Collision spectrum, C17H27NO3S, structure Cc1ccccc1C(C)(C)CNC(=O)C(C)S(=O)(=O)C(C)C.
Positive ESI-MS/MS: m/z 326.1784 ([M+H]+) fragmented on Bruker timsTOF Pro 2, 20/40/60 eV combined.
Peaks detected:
[72.081, 116] C4H10N+|[86.060, 119] C4H8NO+|[105.070, 1000]|[112.076, 129]|[127.100, 326] C7H13NO+|[147.117, 129] C11H15+|[180.070, 177] C6H14NO3S+|[234.117, 693] C10H20NO3S+
Ion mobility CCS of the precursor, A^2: 173.8
